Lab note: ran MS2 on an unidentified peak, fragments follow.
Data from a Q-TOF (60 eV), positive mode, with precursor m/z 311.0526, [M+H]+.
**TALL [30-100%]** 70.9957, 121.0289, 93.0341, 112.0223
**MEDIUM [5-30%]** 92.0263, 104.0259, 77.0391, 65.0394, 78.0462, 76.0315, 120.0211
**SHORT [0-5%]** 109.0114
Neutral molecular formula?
C13H14N2O3S2
Predicted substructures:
amide; benzene ring; thiazole
Common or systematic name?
4-methanesulfonyl-N-[(2-methyl-1,3-thiazol-4-yl)methyl]benzamide
Proposed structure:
Cc1nc(CNC(=O)c2ccc(S(C)(=O)=O)cc2)cs1
